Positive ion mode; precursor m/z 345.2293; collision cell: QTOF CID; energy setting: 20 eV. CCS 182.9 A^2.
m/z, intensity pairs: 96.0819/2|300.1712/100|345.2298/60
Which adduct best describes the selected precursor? [M+H]+. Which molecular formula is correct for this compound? C19H28N4O2. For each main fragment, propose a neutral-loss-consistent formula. 300.1712 C17H22N3O2+. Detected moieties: amide, lactam, tertiary amine, benzene ring, piperidine. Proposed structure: CN(C)C1CCCN(CC(=O)Nc2cccc(N3CCCC3=O)c2)C1.
